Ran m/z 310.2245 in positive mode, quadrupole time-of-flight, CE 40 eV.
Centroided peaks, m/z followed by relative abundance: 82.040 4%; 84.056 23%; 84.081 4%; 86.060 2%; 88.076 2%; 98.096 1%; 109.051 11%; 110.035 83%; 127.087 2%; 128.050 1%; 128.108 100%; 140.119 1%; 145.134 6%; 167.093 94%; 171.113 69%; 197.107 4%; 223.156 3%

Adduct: [M+H]+
Formula: C15H27N5O2
Groups: tertiary amine; urea; morpholine; pyrazole
Name: 3-(1-tert-butyl-1H-pyrazol-5-yl)-1-[1-(morpholin-4-yl)propan-2-yl]urea
Smiles: CC(CN1CCOCC1)NC(=O)Nc1ccnn1C(C)(C)C
